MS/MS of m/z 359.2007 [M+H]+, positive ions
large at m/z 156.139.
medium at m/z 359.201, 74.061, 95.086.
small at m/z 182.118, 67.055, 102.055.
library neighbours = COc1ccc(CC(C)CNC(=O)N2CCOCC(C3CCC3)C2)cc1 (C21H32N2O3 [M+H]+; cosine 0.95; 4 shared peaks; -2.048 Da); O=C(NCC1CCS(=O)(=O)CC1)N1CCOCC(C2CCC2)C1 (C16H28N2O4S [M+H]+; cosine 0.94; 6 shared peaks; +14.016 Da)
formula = C17H30N2O4S
smiles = O=C(NCCC1CCS(=O)(=O)CC1)N1CCOCC(C2CCC2)C1
name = 6-cyclobutyl-N-[2-(1,1-dioxo-1lambda6-thian-4-yl)ethyl]-1,4-oxazepane-4-carboxamide
instrument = Bruker timsTOF Pro 2
collision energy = stepped 20/40/60 eV
ccs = 179.4
